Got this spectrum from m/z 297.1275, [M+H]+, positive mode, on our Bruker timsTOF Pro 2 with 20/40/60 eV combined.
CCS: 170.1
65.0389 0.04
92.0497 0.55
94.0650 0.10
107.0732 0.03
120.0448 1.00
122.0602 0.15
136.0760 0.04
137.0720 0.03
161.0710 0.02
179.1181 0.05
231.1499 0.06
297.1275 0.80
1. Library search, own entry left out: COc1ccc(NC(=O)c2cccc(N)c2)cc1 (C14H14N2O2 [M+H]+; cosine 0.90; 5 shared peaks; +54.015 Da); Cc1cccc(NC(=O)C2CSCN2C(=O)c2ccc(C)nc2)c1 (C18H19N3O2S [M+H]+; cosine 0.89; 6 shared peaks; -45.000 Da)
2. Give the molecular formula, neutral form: C14H20N2O3S
3. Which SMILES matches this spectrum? CCCN(C(=O)c1ccc(C)nc1)C1CCS(=O)(=O)C1
